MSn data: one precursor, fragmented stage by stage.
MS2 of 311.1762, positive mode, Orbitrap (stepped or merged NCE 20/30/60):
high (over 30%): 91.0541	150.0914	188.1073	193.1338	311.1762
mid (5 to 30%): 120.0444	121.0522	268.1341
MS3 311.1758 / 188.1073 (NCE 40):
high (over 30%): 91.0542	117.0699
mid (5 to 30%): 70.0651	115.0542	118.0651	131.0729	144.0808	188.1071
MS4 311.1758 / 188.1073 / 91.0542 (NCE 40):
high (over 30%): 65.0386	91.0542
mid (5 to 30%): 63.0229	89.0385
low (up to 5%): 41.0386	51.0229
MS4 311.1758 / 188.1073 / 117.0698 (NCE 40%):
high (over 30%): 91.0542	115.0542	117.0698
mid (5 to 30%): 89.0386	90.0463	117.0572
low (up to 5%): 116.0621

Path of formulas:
C19H23N2O2+, minus C7H9NO gives C12H14NO+, minus C5H7NO gives C7H7+
C19H23N2O2+, minus C7H9NO gives C12H14NO+, minus C3H5NO gives C9H9+
Adduct: [M+H]+. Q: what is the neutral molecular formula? C19H22N2O2. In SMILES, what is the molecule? COc1ccccc1N1CCN(C(=O)Cc2ccccc2)CC1. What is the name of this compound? PTGR2-IN-1.
